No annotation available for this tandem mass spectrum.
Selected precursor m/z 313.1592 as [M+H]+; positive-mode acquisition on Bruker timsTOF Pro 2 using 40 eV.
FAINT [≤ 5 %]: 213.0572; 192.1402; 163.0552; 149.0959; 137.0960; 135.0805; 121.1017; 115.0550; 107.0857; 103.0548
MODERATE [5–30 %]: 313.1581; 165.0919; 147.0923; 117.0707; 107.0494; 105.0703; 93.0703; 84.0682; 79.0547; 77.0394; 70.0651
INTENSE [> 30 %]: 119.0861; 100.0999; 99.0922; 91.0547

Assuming [M+H]+, what neutral mass results? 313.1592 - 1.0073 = 312.1519 Da.
Elemental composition C15H24N2O3S (+3.7 ppm, RDBE 5), picked from 35 formulas within 10 ppm.
So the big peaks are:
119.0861 C9H11+, loss of C6H14N2O3S
117.0707 C9H9+, loss of C6H16N2O3S
107.0494 C7H7O+, loss of C8H18N2O2S
105.0703 C8H9+, loss of C7H16N2O3S
100.0999 C5H12N2+, loss of C10H13O3S
99.0922 C5H11N2+, loss of C10H14O3S
91.0547 C7H7+, loss of C8H18N2O3S; benzyl/tropylium
79.0547 C6H7+, loss of C9H18N2O3S
70.0651 C4H8N+, loss of C11H17NO3S
Product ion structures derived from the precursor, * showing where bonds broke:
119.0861 *c1ccc(C(C)C)cc1*
117.0707 *c1ccc(C(C)C)cc1*
107.0494 *c1ccc(OC)c(*)c1
100.0999 *N1CCN(C)CC1
Our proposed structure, COc1ccc(C(C)C)cc1S(=O)(=O)N1CCN(C)CC1, matches the formula C15H24N2O3S.
